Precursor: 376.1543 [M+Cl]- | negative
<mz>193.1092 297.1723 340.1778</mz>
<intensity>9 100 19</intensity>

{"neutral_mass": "341.1852", "formula": "C18H23N5O2", "fragments": "340.1778 C18H22N5O2-; 297.1723 C17H21N4O-; 193.1092 C9H13N4O-", "neutral_losses": "ClH (hydrogen chloride) to 340.1778", "smiles": "NC(=O)N1CCCC(C(=O)Nc2ccnn2CCc2ccccc2)C1", "instrument": "Bruker timsTOF Pro 2", "collision_energy": "20 eV", "ccs": "187.8"}
